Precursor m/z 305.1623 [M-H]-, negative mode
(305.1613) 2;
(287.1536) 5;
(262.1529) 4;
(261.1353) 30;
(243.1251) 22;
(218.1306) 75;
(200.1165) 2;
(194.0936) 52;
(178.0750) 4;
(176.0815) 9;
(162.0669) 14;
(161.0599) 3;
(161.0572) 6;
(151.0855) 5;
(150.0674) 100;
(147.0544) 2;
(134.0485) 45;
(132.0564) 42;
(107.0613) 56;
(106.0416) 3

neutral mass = 306.1692
candidate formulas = C15H22N4O3 (+1.3 ppm), C14H27ClN2O3 (-4.7 ppm), C14H26O7 (+5.6 ppm), C15H22F4N2 (-7.6 ppm); 15 CHNOPSFCl formulas within 10 ppm
formula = C15H22N4O3
fragments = 218.1306 C12H16N3O-; 194.0936 C9H12N3O2-; 150.0674 C7H8N3O-; 134.0485 C7H6N2O-; 107.0613 C6H7N2-
groups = amide, lactam, piperazine, pyrazole
smiles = CC1Cc2c(C(=O)N3CC(=O)NC(C)(C)C3)n[nH]c2C(C)O1
instrument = Bruker timsTOF Pro 2
collision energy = 40 eV
ccs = 177.8
